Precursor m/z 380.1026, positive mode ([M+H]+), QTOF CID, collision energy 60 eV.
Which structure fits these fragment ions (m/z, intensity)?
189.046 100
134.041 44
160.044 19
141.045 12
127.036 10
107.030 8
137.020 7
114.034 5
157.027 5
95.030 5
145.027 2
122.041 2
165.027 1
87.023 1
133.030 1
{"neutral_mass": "379.0944", "precursor_ion": "C18H14F4N3O2+", "fragments": "189.046 C10H6FN2O+, 157.027 C8H4F3+, 141.045 C9H5N2+, 137.020 C8H3F2+", "formula": "C18H13F4N3O2", "rdbe": "12", "groups": "amide, alcohol, benzene ring, pyrazole, aryl fluoride", "name": "1-(2-fluorophenyl)-N-[2-hydroxy-1-(3,4,5-trifluorophenyl)ethyl]-1H-pyrazole-3-carboxamide", "smiles": "c1(F)c(F)cc(C(CO)NC(=O)c2ccn(-c3ccccc3F)n2)cc1F"}
